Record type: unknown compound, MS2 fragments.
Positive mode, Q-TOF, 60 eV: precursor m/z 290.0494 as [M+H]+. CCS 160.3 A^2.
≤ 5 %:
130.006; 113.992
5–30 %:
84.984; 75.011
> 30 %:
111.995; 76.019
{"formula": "C14H9ClFN3O", "name": "5-chloro-N-(2-cyano-4-fluorophenyl)-N-methylpyridine-2-carboxamide", "smiles": "CN(C(=O)c1ccc(Cl)cn1)c1ccc(F)cc1C#N"}
